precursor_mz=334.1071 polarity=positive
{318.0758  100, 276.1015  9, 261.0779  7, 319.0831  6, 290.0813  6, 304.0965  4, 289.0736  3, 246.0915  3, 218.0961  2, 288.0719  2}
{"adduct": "[M+H]+", "formula": "C20H15NO4", "fragments": "318.0758 C19H12NO4+; 276.1015 C18H14NO2+; 261.0779 C17H11NO2+", "np_class": "Alkaloids; Tyrosine alkaloids; Isoquinoline alkaloids", "smiles": "CN1Cc2c(ccc3c2OCO3)-c2ccc3cc4c(cc3c21)OCO4", "name": "Dihydrosanguinarine", "main_family": "Papaveraceae", "instrument": "Orbitrap ID-X", "collision_energy": "60% (normalized)"}
